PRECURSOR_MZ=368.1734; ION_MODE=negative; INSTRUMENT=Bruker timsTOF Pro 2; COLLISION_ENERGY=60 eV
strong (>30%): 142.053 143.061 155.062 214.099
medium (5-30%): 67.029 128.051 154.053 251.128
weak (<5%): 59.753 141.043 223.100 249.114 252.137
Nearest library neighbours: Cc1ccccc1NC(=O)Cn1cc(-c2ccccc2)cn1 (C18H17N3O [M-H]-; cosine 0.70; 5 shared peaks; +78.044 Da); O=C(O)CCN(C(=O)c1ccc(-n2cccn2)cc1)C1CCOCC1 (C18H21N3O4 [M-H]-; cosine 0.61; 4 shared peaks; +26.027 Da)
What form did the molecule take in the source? [M+HCOO]-
From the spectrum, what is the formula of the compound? C18H21N5O
Structure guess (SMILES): CCNC(=O)c1cc(NCc2ccnn2CC)nc2ccccc12
